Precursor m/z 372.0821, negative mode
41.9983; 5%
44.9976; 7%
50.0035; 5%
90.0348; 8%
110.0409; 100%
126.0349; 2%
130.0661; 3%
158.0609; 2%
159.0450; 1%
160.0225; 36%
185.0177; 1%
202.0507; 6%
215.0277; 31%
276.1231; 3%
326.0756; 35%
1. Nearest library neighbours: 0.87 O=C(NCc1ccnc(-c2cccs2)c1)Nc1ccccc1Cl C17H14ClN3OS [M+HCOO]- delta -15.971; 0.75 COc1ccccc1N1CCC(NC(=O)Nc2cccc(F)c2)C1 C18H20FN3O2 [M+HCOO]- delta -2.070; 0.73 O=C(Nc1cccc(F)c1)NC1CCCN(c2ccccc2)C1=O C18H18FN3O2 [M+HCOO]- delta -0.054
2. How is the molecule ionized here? [M+HCOO]-
3. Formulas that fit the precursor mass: C17H14FN3OS (-0.8 ppm), C9H18N3O8P (+2.3 ppm), C20H13N3S (+2.7 ppm), C14H15F2N3O2S (-4.3 ppm), C12H17N5O2S2 (+4.7 ppm); 35 CHNOPSFCl formulas within 5 ppm
4. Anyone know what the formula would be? C17H14FN3OS
5. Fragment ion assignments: 326.0756 C17H13FN3OS-; 215.0277 C11H7N2OS-; 160.0225 C9H6NS-; 110.0409 C6H5FN-; 90.0348 C6H4N-
6. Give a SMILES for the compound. O=C(NCc1cccnc1-c1cccs1)Nc1ccccc1F
7. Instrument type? Orbitrap ID-X, MSn scans merged into one pseudo-MS2
8. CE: NCE 15/20/40/60 merged
